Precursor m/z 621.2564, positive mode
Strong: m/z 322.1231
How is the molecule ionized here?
[2M+Na]+
Empirical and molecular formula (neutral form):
C15H19F2NO3
Which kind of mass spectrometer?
Bruker timsTOF Pro 2
CE:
20 eV
Collision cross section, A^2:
246.5
